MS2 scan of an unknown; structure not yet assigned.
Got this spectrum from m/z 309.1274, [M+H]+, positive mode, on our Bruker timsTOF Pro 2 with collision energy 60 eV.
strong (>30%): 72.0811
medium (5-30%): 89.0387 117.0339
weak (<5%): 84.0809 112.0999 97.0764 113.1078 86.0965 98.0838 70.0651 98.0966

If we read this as [M+H]+, the neutral should be 309.1274 - 1.0073 = 308.1201 Da.
formula_candidates=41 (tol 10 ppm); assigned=C15H20N2O3S; error=+2.1 ppm; rdbe=7
Explained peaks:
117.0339 C8H5O+, loss of C7H16N2O2S
89.0387 C7H5+, loss of C8H16N2O3S
84.0809 C5H10N+, loss of C10H11NO3S
72.0811 C4H10N+, loss of C11H11NO3S
Which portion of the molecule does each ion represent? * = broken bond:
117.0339 *c1cccc2ccoc12
Identity: 1-(1-benzofuran-7-sulfonyl)-4-ethyl-2-methylpiperazine, C15H20N2O3S, structure CCN1CCN(S(=O)(=O)c2cccc3ccoc23)C(C)C1.
